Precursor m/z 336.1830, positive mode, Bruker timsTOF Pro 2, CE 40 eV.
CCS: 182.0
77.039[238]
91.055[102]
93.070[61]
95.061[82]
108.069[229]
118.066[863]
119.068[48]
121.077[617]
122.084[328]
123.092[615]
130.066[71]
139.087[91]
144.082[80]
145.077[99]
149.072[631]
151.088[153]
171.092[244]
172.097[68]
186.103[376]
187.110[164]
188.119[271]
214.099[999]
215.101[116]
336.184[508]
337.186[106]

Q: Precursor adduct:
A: [M+H]+
Q: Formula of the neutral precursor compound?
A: C19H21N5O
Q: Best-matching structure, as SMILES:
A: CCc1nnc(C)cc1C(=O)Nc1c(C)nn(-c2ccccc2)c1C
Q: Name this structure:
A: N-(3,5-dimethyl-1-phenyl-1H-pyrazol-4-yl)-3-ethyl-6-methylpyridazine-4-carboxamide
